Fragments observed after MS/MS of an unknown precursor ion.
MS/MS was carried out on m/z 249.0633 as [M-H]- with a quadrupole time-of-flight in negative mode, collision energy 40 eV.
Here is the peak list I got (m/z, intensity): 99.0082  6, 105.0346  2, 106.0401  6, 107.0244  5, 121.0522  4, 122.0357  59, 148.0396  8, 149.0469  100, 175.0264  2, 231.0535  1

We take [M-H]-, so the intact neutral weighs 249.0633 + 1.0073 = 250.0706 Da.
21 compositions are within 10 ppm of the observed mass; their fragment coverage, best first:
C10H10N4O4 +1.5 ppm, 100%
C8H12F2N4OS +2.4 ppm, 100%
C8H7FN8O -8.4 ppm, 97%
C10H10F4N2O -9.4 ppm, 97%
Equal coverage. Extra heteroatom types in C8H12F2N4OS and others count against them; C10H10N4O4 stands (+1.5 ppm, RDBE 8).
How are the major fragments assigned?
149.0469 C6H5N4O-, loss of C4H4O3
121.0522 C5H5N4-, loss of C5H4O4
106.0401 C5H4N3-, loss of C5H5NO4
99.0082 C4H3O3-, loss of C6H6N4O
It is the C10H10N4O4 compound drawn as O=C(O)CCC(=O)Nc1ccc2[nH]c(=O)[nH]c2n1.
